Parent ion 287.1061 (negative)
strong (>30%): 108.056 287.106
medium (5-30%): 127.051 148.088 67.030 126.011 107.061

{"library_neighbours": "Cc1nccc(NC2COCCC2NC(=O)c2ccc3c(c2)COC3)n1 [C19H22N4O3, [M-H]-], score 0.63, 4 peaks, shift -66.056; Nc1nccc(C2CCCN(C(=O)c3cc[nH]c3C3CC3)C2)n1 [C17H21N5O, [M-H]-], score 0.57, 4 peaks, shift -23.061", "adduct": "[M-H]-", "formula": "C15H17ClN4", "precursor_ion": "C15H16ClN4-", "fragments": "148.088 C8H10N3-; 126.011 C6H5ClN-; 108.056 C5H6N3-", "smiles": "Cc1nccc(NC2CCN(c3ccc(Cl)cc3)C2)n1", "instrument": "Orbitrap ID-X", "collision_energy": "stepped or merged NCE 20/45/60"}
